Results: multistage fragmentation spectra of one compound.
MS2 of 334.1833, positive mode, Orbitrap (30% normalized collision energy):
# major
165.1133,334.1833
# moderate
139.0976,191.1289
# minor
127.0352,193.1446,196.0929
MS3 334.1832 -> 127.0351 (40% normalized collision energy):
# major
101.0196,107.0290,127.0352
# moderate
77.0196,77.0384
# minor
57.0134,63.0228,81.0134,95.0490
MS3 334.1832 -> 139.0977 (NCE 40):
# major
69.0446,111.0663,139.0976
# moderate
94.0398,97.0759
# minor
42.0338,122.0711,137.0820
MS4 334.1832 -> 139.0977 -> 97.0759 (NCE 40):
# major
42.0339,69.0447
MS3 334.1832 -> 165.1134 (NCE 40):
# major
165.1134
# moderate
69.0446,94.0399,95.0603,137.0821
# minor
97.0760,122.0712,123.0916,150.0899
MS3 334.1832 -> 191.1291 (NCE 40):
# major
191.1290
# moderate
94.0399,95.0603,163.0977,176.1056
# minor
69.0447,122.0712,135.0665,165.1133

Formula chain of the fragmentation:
C17H22F2N5+ -(C10H17N5)-> C7H5F2+
C17H22F2N5+ -(C11H11F2N)-> C6H11N4+ -(CH2N2)-> C5H9N2+
C17H22F2N5+ -(C9H9F2N)-> C8H13N4+
C17H22F2N5+ -(C7H7F2N)-> C10H15N4+
PRECURSOR_TYPE: [M+H]+. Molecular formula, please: C17H21F2N5. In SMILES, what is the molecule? CCNc1ccnc(N2CCN(Cc3ccc(F)c(F)c3)CC2)n1.
